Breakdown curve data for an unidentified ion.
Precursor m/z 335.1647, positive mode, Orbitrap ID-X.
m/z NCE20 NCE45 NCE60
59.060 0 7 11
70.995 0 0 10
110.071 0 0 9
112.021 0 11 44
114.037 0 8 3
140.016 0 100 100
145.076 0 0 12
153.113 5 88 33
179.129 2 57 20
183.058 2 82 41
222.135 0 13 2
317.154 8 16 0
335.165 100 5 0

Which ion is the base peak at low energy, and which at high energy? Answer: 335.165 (C15H23N6OS+) and 140.016 (C6H6NOS+), respectively.
Question: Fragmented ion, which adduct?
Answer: [M+H]+
Question: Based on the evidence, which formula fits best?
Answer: C15H22N6OS
Question: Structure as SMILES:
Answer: CCNc1cc(NCCNC(=O)c2sc(C)nc2C)nc(C)n1
